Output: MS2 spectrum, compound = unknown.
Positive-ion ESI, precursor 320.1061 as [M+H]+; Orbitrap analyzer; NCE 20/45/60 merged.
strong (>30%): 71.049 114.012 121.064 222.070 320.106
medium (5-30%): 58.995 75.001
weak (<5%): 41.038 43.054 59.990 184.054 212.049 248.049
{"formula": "C15H17N3O3S", "rdbe": "9", "smiles": "COc1ccc(Cc2nnc(NC(=O)C3CCCO3)s2)cc1"}
